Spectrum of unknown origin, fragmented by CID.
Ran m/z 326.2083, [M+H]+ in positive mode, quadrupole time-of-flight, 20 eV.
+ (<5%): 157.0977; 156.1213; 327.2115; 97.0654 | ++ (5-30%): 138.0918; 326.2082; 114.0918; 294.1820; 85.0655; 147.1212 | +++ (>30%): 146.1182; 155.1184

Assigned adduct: [M+H]+. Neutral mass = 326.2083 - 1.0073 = 325.2010 Da.
Exam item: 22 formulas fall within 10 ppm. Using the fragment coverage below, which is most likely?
C9H27N9O2S +0.6 ppm, 76%
C16H27N3O4 +2.7 ppm, 90%
C10H28N7O3P +5.8 ppm, 76%
Fragment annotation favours C16H27N3O4, with a +2.7 ppm error and RDBE of 5.
Working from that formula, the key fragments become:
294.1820 C15H24N3O3+, loss of methanol (CH4O)
157.0977 C7H13N2O2+, loss of C9H15NO2
155.1184 C8H15N2O+, loss of C8H13NO3
146.1182 C7H16NO2+, loss of C9H12N2O2
138.0918 C8H12NO+, loss of C8H16N2O3
114.0918 C6H12NO+, loss of C10H16N2O3
85.0655 C5H9O+, loss of C11H19N3O3
Observed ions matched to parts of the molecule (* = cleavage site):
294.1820 *CC(NC(=O)NC1CCC(=O)NC12CCC2)C1CCCO1
157.0977 *CC(NC(=O)N*)C1CCCO1
155.1184 *NC1CCC(=O)NC12CCC2
146.1182 *NC(COC)C1CCCO1
Hit: 1-[2-methoxy-1-(oxolan-2-yl)ethyl]-3-{6-oxo-5-azaspiro[3.5]nonan-9-yl}urea, C16H27N3O4, COCC(NC(=O)NC1CCC(=O)NC12CCC2)C1CCCO1
